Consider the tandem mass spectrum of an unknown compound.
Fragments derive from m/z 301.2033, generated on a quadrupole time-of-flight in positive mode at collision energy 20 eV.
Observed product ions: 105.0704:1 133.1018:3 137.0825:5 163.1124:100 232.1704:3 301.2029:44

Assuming [M+H]+, what neutral mass results? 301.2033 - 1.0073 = 300.1960 Da.
Formula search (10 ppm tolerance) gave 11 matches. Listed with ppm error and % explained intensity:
C14H25FN4O2 -0.4 ppm, 100%
C15H29N2O2P -2.1 ppm, 98%
C9H26ClFN8 +2.4 ppm, 92%
C17H24N4O +3.4 ppm, 100%
C14H28N4OS -7.9 ppm, 100%
Tie-break: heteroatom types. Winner C17H24N4O (+3.4 ppm, RDBE 8); runner-up C14H25FN4O2 needs more element kinds.
Peak-by-peak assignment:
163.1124 C11H15O+, loss of C6H10N4
137.0825 C6H9N4+, loss of C11H16O
133.1018 C10H13+, loss of C7H12N4O
Annotation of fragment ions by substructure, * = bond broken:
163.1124 *Cc1cc(C(C)C)ccc1OC
137.0825 *N1CCCC1c1ncn[nH]1
133.1018 *Cc1cc(C(C)C)ccc1*
With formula C17H24N4O, the structure that explains the spectrum is COc1ccc(C(C)C)cc1CN1CCCC1c1ncn[nH]1.
